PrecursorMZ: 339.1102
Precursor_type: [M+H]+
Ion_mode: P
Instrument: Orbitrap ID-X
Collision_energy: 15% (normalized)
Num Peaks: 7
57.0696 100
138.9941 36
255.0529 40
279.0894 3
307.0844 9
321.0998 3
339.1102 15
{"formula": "C16H19ClN2O4", "fragments": "307.0844 C15H16ClN2O3+; 255.0529 C11H12ClN2O3+; 138.9941 C7H4ClO+; 57.0696 C4H9+", "neutral_losses": "CH4O (methanol) to 307.0844", "diagnostic_ions": "57.0696 = butyl cation", "smiles": "C1C(C(=O)OC)=NN(C(=O)c2cccc(Cl)c2)C1(O)C(C)(C)C"}
